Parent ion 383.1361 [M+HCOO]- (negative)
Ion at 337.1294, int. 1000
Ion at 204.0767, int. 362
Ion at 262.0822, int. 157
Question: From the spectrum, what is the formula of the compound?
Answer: C18H18N4O3
Question: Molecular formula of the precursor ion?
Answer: C19H19N4O5-
Question: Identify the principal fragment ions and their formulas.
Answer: 337.1294 C18H17N4O3-
Question: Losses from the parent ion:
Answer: CH2O2 (formic acid from the adduct) to 337.1294
Question: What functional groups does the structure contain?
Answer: amide; benzene ring; pyridine
Question: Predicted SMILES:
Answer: CCc1nnc(-c2ccc(=O)n(CC(=O)Nc3ccc(C)cc3)c2)o1
Question: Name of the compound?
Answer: 2-[5-(5-ETHYL-1,3,4-OXADIAZOL-2-YL)-2-OXO-1,2-DIHYDROPYRIDIN-1-YL]-N-(4-METHYLPHENYL)ACETAMIDE
Question: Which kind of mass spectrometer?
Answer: Orbitrap ID-X
Question: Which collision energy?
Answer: 20% (normalized)
